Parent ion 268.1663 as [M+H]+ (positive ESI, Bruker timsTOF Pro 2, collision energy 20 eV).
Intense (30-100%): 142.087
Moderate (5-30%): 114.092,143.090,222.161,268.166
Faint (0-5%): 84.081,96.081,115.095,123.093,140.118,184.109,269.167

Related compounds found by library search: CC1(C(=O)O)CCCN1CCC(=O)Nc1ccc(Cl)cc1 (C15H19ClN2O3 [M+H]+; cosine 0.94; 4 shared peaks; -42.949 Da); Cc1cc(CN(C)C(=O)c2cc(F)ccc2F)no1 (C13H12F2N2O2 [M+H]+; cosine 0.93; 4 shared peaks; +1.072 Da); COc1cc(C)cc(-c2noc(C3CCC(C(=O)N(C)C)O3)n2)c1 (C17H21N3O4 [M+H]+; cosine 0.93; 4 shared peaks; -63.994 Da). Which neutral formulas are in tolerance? C13H21N3O3 (+2.7 ppm), C11H18FN7 (-6.5 ppm), C7H22N7O2P (+6.6 ppm), C10H25N3O3S (-9.9 ppm); 11 CHNOPSFCl formulas within 10 ppm. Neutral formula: C13H21N3O3. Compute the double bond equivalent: 5. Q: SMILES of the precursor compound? CCCCc1nc(CN2CCCCC2C(=O)O)no1.
